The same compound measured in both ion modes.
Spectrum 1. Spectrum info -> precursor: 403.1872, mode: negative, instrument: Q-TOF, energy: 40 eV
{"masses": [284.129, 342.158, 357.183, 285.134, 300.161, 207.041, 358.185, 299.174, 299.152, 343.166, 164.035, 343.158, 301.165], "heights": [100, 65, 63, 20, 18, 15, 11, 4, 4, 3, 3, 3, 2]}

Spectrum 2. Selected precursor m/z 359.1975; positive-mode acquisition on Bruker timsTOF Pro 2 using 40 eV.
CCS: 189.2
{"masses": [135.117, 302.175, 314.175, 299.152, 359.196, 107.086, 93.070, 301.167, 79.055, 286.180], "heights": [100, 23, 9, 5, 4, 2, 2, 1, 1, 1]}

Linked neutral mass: 358.1890 from 403.1872 as [M+HCOO]-; 358.1902 from 359.1975 as [M+H]+
Formula: C20H26N2O4
Fragments: from the [M+H]+ precursor, 314.175 C19H24NO3+, 302.175 C18H24NO3+, 299.152 C18H21NO3+, 135.117 C10H15+
Smiles: COc1ccc(NC(=O)C23CC4CC(CC(C4)C2)C3)cc1OCC(N)=O
